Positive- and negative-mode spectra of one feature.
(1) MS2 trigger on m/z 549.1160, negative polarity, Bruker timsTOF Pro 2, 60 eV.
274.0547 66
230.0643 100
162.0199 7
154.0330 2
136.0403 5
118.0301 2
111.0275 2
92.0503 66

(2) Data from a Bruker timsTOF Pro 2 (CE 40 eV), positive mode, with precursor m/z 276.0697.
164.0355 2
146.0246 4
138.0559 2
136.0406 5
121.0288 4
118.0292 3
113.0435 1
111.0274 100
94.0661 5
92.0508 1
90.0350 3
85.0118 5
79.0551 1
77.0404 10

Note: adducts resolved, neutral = 275.0616 from 549.1160 as [2M-H]-; 275.0624 from 276.0697 as [M+H]+.
formula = C14H13NO3S
fragments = from the [2M-H]- precursor, 274.0547 C14H12NO3S-, 230.0643 C13H12NOS-, 162.0199 C8H4NO3-, 136.0403 C7H6NO2-, 92.0503 C6H6N-
smiles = C(=O)(Nc1cccc(C(=O)O)c1)C(C)c1ccsc1
